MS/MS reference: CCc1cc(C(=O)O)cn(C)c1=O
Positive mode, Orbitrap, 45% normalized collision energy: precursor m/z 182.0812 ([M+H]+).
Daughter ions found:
mz,intensity,formula
92.0493,85,C6H6N+
93.0572,95,C6H7N+
94.0650,282,C6H8N+
95.0490,65,
110.0599,204,C6H8NO+
122.0600,195,C7H8NO+
123.0678,80,C7H9NO+
136.0757,156,C8H10NO+
138.0549,476,C7H8NO2+
138.0913,73,C8H12NO+
139.0627,361,C7H9NO2+
154.0861,210,C8H12NO2+
166.0499,999,C8H8NO3+
167.0576,823,C8H9NO3+
180.0656,574,
182.0811,961,C9H12NO3+
